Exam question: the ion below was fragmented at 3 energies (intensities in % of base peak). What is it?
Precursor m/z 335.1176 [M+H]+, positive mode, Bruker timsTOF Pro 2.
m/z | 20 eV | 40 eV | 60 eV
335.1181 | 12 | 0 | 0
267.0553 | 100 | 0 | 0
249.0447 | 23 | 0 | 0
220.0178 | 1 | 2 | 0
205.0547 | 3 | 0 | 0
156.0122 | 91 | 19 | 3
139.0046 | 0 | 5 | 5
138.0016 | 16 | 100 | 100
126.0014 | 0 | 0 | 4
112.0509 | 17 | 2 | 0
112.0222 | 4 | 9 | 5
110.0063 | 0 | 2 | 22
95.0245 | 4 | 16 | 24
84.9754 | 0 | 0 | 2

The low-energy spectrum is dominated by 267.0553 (C10H11N4O3S+), the high-energy spectrum by 138.0016 (C6H4NOS+).
Q: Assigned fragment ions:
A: 267.0553 C10H11N4O3S+; 249.0447 C10H9N4O2S+; 156.0122 C6H6NO2S+; 138.0016 C6H4NOS+; 112.0509 C4H6N3O+; 110.0063 C5H4NS+; 95.0245 C4H3N2O+
Q: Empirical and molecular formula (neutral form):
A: C15H18N4O3S
Q: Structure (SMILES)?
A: O=C(O)c1csc(CCNC(=O)c2ccnn2C2CCCC2)n1
